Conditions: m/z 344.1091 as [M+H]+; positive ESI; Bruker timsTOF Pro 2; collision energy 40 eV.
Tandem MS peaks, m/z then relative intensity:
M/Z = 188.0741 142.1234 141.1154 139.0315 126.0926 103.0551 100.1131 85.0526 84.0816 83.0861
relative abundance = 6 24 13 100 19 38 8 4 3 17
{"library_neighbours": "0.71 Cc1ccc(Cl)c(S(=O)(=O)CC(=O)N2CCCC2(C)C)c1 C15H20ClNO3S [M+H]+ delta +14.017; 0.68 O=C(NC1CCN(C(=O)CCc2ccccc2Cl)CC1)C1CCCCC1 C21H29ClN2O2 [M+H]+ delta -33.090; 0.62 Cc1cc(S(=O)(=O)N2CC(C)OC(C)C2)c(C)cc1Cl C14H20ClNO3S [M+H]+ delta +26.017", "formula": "C16H22ClNO3S", "precursor_ion": "C16H23ClNO3S+", "fragments": "142.1234 C8H16NO+, 139.0315 C8H8Cl+, 126.0926 C7H12NO+, 103.0551 C8H7+, 83.0861 C6H11+", "rdbe": "6", "smiles": "CC(c1ccc(Cl)cc1)S(=O)(=O)CC(=O)N1CCCC1(C)C"}
